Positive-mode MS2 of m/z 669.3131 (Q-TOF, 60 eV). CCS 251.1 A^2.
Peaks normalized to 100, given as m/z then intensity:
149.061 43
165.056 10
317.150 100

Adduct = [2M+H]+
Fragments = 317.150 C17H21N2O4+; 165.056 C9H9O3+; 149.061 C9H9O2+
Formula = C17H22N2O5
Rdbe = 8
Groups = carboxylic acid; amide; lactam; methoxy; benzene ring
Smiles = COc1ccc(CNC(=O)C2CC(=O)N(C(C)C)C2)cc1C(=O)O
